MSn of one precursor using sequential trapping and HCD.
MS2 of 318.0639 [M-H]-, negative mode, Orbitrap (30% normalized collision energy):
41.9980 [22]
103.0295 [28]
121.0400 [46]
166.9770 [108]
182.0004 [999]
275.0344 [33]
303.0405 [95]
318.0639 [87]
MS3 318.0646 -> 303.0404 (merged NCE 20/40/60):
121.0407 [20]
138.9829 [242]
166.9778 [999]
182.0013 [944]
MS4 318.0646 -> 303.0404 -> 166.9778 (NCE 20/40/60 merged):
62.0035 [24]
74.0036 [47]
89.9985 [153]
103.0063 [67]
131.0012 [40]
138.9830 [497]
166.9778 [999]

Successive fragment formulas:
C15H13ClN3O3- -(CH3)-> C14H10ClN3O3-
- Provide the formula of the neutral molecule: C15H14ClN3O3
- SMILES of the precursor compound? COc1cc(Cl)c(C=NNC(=O)c2ccncc2)cc1OC
